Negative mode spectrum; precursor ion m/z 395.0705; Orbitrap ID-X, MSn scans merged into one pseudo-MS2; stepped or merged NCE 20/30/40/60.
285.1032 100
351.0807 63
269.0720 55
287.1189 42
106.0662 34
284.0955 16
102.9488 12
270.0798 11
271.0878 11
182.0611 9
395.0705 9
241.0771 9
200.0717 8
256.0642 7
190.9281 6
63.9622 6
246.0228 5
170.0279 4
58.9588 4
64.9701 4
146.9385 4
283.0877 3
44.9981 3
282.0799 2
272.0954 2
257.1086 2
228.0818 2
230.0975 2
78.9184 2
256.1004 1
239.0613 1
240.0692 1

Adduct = [M-H]-
Candidate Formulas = C20H16N2O5S (-0.5 ppm), C22H17ClO5 (+3.3 ppm), C11H25ClN2O7S2 (-3.5 ppm), C16H10ClFN10 (+3.9 ppm); 113 CHNOPSFCl formulas within 5 ppm
Formula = C20H16N2O5S
Rdbe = 14
Smiles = CN1C(=O)c2cccc3c(S(=O)(=O)N(C)c4ccccc4C(=O)O)ccc1c23
Name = 2-{methyl[(1-methyl-2-oxo-1,2-dihydrobenzo[cd]indol-6-yl)sulfonyl]amino}benzoic acid
